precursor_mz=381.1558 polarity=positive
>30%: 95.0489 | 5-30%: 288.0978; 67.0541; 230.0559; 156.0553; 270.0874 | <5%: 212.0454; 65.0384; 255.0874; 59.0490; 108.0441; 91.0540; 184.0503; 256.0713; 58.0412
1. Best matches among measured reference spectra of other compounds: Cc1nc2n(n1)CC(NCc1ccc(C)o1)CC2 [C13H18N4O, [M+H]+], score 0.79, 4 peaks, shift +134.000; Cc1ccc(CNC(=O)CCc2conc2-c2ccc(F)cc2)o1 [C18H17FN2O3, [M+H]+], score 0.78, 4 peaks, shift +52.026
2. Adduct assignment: [M+H]+
3. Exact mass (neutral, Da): 380.1485
4. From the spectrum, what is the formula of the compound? C20H20N4O4
5. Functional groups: amide; methoxy; benzene ring; furan; pyrazole
6. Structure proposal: COCCn1c(=O)c2cc(C(=O)NC(C)c3ccco3)nn2c2ccccc21
7. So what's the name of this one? N-[1-(FURAN-2-YL)ETHYL]-5-(2-METHOXYETHYL)-4-OXO-4H,5H-PYRAZOLO[1,5-A]QUINOXALINE-2-CARBOXAMIDE
8. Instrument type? Orbitrap ID-X
9. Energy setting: NCE 60
